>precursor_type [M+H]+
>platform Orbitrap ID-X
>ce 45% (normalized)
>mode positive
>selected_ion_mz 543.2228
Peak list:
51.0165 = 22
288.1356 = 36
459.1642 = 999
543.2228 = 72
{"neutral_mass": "542.2141", "formula": "C28H29F3N4O4", "precursor_ion": "C28H30F3N4O4+", "fragments": "459.1642 C23H22F3N4O3+", "class": "Bipyridines and oligopyridines", "smiles": "Cc1ncc(NC(=O)c2cccc(C(F)(F)F)c2)cc1-c1cnc(OC2CCOCC2)c(N2CCOCC2)c1"}
